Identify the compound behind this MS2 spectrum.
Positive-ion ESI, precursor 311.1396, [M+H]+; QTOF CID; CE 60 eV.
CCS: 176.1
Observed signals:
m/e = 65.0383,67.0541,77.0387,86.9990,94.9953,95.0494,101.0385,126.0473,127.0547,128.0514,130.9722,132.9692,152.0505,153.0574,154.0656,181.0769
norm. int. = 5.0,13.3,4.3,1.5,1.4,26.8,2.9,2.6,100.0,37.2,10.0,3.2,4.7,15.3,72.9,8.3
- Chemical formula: C18H18N2O3
- Can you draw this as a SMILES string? O=C(NC1CCCC1C(=O)O)c1cccc(-c2ccccc2)n1
